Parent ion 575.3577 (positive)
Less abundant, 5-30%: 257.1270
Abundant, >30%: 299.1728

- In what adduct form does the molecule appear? [2M+Na]+
- Give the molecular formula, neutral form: C16H24N2O2
- What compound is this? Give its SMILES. CC(C)Oc1ccc(C(=O)N2C(C)CCC2(C)C)nc1
- Instrument: Bruker timsTOF Pro 2
- Collision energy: 60 eV
- Collision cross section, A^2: 251.9
